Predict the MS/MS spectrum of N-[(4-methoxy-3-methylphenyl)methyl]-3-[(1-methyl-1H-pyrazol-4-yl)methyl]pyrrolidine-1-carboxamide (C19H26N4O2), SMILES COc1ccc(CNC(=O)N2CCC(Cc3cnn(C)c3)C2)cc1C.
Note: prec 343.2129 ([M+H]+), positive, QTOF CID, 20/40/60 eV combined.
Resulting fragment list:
Dominant [> 30 %]: [135.081 [C9H11O+]]
Intermediate [5–30 %]: [91.055 [C7H7+], 105.071 [C8H9+]]
Minor [≤ 5 %]: [79.055 [C6H7+], 103.054 [C8H7+], 119.050 [C8H7O+], 121.065 [C8H9O+]]
